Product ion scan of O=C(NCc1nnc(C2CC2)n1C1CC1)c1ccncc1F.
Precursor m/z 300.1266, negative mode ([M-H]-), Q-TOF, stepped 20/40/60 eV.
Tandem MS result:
76.020|12 81.046|3 96.026|100 163.062|4 203.094|41 300.128|32
CCS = 172.5
